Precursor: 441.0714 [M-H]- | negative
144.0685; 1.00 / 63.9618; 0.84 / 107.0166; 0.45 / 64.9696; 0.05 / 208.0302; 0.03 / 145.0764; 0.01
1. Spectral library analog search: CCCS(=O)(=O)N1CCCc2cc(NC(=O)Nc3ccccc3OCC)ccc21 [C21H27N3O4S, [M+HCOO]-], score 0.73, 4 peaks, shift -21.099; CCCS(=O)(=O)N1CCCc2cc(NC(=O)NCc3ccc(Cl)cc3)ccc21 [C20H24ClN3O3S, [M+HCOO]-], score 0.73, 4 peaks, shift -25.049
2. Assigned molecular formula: C19H23ClN2O4S2
3. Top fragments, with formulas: 107.0166 C3H7O2S-, 64.9696 HO2S-, 63.9618 O2S-
4. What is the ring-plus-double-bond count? 9
5. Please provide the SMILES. CCCS(=O)(=O)N1CCCc2cc(NS(=O)(=O)Cc3ccccc3Cl)ccc21
6. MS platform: Orbitrap ID-X
7. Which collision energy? NCE 60%
